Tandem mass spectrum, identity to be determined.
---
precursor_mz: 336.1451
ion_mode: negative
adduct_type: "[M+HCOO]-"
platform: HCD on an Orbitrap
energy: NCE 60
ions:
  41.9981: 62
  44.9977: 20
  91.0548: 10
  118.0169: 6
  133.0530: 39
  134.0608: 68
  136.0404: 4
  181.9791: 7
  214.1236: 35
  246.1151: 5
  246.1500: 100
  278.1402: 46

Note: [M+HCOO]- assumed; M = 336.1451 - 44.9982 = 291.1469 Da.
Within 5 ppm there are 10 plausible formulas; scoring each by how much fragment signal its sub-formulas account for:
C16H21NO4 -0.6 ppm, 95%
C9H21N7O2S -2.9 ppm, 97%
C10H22N5O3P +3.0 ppm, 97%
C17H22FNS +4.1 ppm, 84%
C9H18FN7O3 +4.7 ppm, 97%
Candidate C16H21NO4 preferred (-0.6 ppm, RDBE 7); candidates such as C9H21N7O2S achieve the same coverage only with more heteroatom kinds.
Product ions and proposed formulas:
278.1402 C15H20NO4-, loss of C2H2O2
246.1500 C15H20NO2-, loss of C2H2O4
134.0608 C8H8NO-, loss of C9H14O5
133.0530 C8H7NO-, loss of C9H15O5
41.9981 CNO-, loss of C16H22O5; cyanate
Observed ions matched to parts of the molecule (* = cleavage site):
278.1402 *OC1CCCCC1NC(=O)c1cccc(CC(=O)O)c1
246.1500 *Cc1cccc(C(=O)NC2CCCCC2OC)c1
134.0608 *Cc1cccc(C(=O)N*)c1
133.0530 *Cc1cccc(C(=O)N*)c1
Verdict: COC1CCCCC1NC(=O)c1cccc(CC(=O)O)c1 (formula C16H21NO4).
Isomers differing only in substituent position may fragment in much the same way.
